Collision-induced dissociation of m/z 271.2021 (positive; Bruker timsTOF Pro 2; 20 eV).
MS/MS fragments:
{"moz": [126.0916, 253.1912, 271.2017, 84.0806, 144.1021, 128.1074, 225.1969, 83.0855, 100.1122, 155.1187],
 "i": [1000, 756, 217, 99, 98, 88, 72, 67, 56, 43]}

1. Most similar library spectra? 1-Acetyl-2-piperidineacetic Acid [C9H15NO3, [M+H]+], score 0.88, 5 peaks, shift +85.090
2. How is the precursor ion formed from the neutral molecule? [M+H]+
3. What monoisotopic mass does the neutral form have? 270.1943
4. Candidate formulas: C14H26N2O3 (+1.8 ppm), C12H23FN6 (-7.4 ppm), C7H23FN8O2 (+7.5 ppm), C14H26F4 (-8.3 ppm)
5. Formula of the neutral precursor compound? C14H26N2O3
6. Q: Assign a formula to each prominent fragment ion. 253.1912 C14H25N2O2+, 144.1021 C7H14NO2+, 128.1074 C7H14NO+, 126.0916 C7H12NO+, 84.0806 C5H10N+
7. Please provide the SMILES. CCC(CC)(CNC(=O)N1CCCC1(C)C)C(=O)O
